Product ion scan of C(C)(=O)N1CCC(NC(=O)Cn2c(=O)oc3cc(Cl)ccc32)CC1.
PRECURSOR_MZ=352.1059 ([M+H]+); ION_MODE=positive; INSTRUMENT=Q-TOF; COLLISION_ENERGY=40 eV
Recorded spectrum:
(67.054, 3%)  (72.045, 3%)  (82.065, 4%)  (84.081, 100%)  (126.092, 17%)  (138.011, 3%)  (182.001, 32%)  (209.995, 7%)  (293.070, 3%)  (310.093, 10%)
